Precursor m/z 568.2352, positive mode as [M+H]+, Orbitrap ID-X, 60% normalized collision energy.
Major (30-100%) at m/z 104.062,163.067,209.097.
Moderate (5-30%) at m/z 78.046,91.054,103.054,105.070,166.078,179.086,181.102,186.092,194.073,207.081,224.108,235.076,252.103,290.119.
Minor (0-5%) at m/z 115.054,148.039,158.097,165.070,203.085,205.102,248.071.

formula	C32H30FN5O4
precursor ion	C32H31FN5O4+
fragments	209.097 C15H13O+, 186.092 C12H12NO+, 181.102 C14H13+, 163.067 C9H8FN2+, 105.070 C8H9+
diagnostic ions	91.054 = benzyl/tropylium
name	Mezigdomide
smiles	N#Cc1ccc(N2CCN(Cc3ccc(COc4cccc5c4CN(C4CCC(=O)NC4=O)C5=O)cc3)CC2)c(F)c1
